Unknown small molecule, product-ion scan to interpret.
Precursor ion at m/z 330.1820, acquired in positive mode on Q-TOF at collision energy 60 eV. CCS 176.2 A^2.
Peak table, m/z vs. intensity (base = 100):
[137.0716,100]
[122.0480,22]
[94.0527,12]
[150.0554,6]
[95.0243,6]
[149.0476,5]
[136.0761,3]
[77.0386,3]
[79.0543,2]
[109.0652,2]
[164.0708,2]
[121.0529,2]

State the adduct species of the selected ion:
[M+H]+
What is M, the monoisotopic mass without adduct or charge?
329.1739
Formula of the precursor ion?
C18H24N3O3+
Formula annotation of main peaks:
150.0554 C8H8NO2+, 149.0476 C8H7NO2+, 137.0716 C7H9N2O+, 122.0480 C6H6N2O+, 94.0527 C5H6N2+
The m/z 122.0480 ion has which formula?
C6H6N2O+
How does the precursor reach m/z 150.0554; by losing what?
C10H16N2O
Structurally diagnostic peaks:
77.0386 = phenyl
So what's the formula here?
C18H23N3O3
Rings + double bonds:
9
Substructures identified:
amide; methoxy; benzene ring; pyrazole
Top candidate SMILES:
CCn1nc(C(C)C)cc1C(=O)N1CCOc2ccc(OC)cc21
